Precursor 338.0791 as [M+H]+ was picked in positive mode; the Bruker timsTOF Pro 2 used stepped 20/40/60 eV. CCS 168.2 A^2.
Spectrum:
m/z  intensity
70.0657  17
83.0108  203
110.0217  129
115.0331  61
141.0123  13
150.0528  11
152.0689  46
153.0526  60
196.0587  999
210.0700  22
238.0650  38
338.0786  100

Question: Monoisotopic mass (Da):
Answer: 337.0708
Question: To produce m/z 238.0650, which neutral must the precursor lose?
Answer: C2H3F3O
Question: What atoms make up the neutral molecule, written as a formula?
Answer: C12H14F3N3O3S
Question: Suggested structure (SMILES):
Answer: CN(C(=O)C1CCCN1C(=O)OCC(F)(F)F)c1nccs1
Question: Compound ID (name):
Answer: 2,2,2-trifluoroethyl 2-[methyl(1,3-thiazol-2-yl)carbamoyl]pyrrolidine-1-carboxylate
